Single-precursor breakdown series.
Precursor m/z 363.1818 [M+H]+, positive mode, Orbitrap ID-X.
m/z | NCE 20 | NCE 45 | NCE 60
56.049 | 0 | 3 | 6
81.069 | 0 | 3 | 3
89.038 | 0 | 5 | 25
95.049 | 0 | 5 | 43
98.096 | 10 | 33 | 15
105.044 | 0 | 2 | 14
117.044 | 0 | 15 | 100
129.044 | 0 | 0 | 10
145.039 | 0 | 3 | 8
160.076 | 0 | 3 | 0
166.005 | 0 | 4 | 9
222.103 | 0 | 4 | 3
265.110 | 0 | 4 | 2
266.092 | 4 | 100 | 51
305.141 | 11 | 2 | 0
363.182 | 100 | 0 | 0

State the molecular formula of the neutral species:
C21H22N4O2
Proposed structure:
CC1CN(C(=O)c2nc(-c3ccccc3)n(-c3ccccc3)n2)CC(C)O1
